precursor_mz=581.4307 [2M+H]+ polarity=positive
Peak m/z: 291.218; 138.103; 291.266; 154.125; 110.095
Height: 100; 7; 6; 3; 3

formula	C16H26N4O
smiles	C(C(=O)N1CCCc2n[nH]cc2C1)C(C)C1CCCNC1
instrument	Bruker timsTOF Pro 2
collision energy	40 eV
ccs	231.3
